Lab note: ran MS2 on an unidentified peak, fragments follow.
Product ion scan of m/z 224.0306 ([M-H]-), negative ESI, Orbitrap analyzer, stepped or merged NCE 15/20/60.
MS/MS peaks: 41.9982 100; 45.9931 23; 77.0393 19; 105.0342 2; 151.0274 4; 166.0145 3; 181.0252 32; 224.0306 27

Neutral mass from [M-H]-: 224.0306 + 1.0073 = 225.0379 Da.
Neutral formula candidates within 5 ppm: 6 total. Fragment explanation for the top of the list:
C6H9F2N3O2S -2.1 ppm, 100%
C8H7N3O5 -3.1 ppm, 100%
C7H13FNO2PS -4.4 ppm, 96%
Parsimony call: C8H7N3O5 (-3.1 ppm, RDBE 7) beats C6H9F2N3O2S, which covers the fragments equally but needs more heteroatom kinds.
Product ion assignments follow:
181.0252 C7H5N2O4-, loss of isocyanic acid (CHNO)
166.0145 C7H4NO4-, loss of CH2N2O
151.0274 C7H5NO3-, loss of CHN2O2
45.9931 NO2-, loss of C8H6N2O3
41.9982 CNO-, loss of C7H6N2O4; cyanate
Give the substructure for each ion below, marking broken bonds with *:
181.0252 *c1cc([N+](=O)[O-])cc([N+](=O)[O-])c1C
What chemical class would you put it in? Toluenes
These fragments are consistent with dinitolmide, C8H7N3O5 (Cc1c(C(N)=O)cc([N+](=O)[O-])cc1[N+](=O)[O-]).
